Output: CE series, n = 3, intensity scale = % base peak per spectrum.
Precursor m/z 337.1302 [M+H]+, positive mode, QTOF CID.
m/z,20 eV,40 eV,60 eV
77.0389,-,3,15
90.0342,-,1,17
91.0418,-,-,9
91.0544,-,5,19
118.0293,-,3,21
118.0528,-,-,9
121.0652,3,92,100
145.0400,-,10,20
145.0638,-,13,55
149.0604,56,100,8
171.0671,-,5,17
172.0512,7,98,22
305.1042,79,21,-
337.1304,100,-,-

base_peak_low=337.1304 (C18H17N4O3+); base_peak_high=121.0652 (C8H9O+)
{"fragments": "305.1042 C17H13N4O2+, 172.0512 C9H6N3O+, 171.0671 C9H7N4+, 149.0604 C9H9O2+, 121.0652 C8H9O+, 118.0293 C7H4NO+, 91.0544 C7H7+, 90.0342 C6H4N+", "formula": "C18H16N4O3", "smiles": "COC(=O)c1ccc(CNC(=O)c2ccc(-n3cncn3)cc2)cc1"}
